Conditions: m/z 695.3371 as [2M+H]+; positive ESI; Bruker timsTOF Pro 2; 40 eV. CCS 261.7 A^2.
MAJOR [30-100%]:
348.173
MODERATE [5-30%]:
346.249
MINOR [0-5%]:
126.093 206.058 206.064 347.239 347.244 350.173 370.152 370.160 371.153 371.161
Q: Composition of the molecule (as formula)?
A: C18H22FN3O3
Q: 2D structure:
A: C1CN(C)C2CN(C(=O)c3cc(N4CCCC4=O)ccc3F)CC2O1
Q: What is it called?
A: 1-{3-[(4aS,7aR)-4-methyl-octahydropyrrolo[3,4-b][1,4]oxazine-6-carbonyl]-4-fluorophenyl}pyrrolidin-2-one
